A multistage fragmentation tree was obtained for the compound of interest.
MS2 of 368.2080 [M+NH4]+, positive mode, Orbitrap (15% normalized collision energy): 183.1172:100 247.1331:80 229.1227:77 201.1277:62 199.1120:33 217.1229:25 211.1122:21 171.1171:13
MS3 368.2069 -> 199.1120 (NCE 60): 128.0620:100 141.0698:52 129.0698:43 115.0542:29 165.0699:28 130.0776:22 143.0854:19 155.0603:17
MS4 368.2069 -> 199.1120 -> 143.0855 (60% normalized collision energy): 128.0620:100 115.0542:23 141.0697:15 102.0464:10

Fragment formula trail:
C19H30NO6+ -(C5H15NO5)-> C14H15O+ -(C3H4O)-> C11H11+
{"formula": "C19H26O6", "np_class": "Terpenoids; Sesquiterpenoids; Germacrane sesquiterpenoids", "smiles": "C=C(C)C(=O)OC1CC(CO)CCCC(CO)=CC2OC(=O)C(=C)C21", "reported_from": "Sigesbeckia orientalis, Parkinsonia aculeata"}
